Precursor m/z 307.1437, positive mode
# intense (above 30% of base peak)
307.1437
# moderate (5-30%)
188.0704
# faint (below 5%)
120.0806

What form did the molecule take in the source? [M+H]+. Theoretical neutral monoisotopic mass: 306.1368. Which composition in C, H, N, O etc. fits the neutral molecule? C19H18N2O2. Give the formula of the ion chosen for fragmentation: C19H19N2O2+. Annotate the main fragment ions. 188.0704 C11H10NO2+, 120.0806 C8H10N+. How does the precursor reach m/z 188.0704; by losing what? C8H9N. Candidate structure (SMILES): c1ccc(C2COC(CC3=NC(c4ccccc4)CO3)=N2)cc1. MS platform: Orbitrap ID-X. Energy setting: NCE 20.
